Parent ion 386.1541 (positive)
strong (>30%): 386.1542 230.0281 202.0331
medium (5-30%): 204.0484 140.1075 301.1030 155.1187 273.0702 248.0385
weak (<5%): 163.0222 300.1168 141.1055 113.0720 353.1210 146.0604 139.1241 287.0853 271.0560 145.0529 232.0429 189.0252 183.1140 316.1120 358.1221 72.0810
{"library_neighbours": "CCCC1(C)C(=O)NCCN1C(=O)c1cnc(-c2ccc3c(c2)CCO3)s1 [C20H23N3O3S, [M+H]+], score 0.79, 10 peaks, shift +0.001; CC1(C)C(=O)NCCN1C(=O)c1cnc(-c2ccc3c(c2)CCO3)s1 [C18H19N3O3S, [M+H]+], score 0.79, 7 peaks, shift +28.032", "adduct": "[M+H]+", "neutral_mass": "385.1460", "formula": "C20H23N3O3S", "rdbe": "11", "smiles": "CCN1CCN(C(=O)c2cnc(-c3ccc4c(c3)CCO4)s2)C(C)(C)C1=O", "name": "4-[2-(2,3-dihydro-1-benzofuran-5-yl)-1,3-thiazole-5-carbonyl]-1-ethyl-3,3-dimethylpiperazin-2-one", "instrument": "Bruker timsTOF Pro 2", "collision_energy": "40 eV", "ccs": "200.8"}
